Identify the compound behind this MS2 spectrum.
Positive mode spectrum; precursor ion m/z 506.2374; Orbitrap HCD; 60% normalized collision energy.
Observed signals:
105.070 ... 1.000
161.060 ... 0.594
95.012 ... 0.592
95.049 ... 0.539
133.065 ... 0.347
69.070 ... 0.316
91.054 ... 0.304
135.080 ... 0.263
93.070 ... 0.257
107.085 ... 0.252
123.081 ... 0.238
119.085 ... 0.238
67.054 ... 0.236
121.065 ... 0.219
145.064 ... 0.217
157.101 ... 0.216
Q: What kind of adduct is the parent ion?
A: [M+NH4]+
Q: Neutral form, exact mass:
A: 488.2046
Q: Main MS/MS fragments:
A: 161.060 C10H9O2+; 135.080 C9H11O+; 133.065 C9H9O+; 105.070 C8H9+; 95.049 C6H7O+; 95.012 C5H3O2+; 91.054 C7H7+; 69.070 C5H9+
Q: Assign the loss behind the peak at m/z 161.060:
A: C16H27NO7
Q: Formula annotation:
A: C26H32O9
Q: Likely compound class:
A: Prenol lipids / Triterpenoids
Q: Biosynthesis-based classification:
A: Terpenoids / Triterpenoids / Limonoids
Q: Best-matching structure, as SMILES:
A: CC1(C)OC(=O)CC(O)C2(C)C1CC(=O)C1(C)C2C(O)CC2(C)C(c3ccoc3)OC(=O)C3OC321
Q: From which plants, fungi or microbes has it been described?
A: Clausena excavata
